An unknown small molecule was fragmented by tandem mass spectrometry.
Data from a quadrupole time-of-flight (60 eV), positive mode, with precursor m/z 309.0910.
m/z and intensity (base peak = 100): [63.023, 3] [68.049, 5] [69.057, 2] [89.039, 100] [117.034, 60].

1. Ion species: [M+H]+
2. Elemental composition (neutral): C14H16N2O4S
3. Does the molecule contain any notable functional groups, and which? amide; sulfonamide; benzene ring; pyrrolidine; furan
4. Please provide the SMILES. CC(=O)NC1CCN(S(=O)(=O)c2cccc3ccoc23)C1
5. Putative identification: N-[1-(1-benzofuran-7-sulfonyl)pyrrolidin-3-yl]acetamide
